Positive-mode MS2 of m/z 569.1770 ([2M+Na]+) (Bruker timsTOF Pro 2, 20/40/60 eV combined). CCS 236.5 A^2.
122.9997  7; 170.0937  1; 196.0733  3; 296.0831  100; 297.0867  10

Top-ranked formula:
C14H15N3OS
Determine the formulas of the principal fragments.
296.0831 C14H15N3NaOS+; 122.9997 C3H4N2NaS+
Which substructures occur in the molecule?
urea; benzene ring; thiazole
What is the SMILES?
O=C(Nc1nccs1)NC1CCCc2ccccc21
